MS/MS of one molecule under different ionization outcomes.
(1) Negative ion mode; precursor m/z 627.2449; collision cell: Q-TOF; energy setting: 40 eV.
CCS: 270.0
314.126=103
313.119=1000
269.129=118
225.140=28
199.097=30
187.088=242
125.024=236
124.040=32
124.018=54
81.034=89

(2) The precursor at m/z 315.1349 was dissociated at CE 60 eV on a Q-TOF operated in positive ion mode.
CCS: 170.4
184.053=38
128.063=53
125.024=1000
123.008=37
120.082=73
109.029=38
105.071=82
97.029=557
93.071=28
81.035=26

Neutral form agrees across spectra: 314.1261 from 627.2449 as [2M-H]-, 314.1276 from 315.1349 as [M+H]+.
{"formula": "C17H18N2O4", "fragments": "from the [M+H]+ precursor, 128.063 C10H8+, 125.024 C6H5O3+, 120.082 C8H10N+, 105.071 C8H9+, 97.029 C5H5O2+", "smiles": "Cc1cccc(C2C(=O)NCCN2Cc2occc2C(=O)O)c1"}
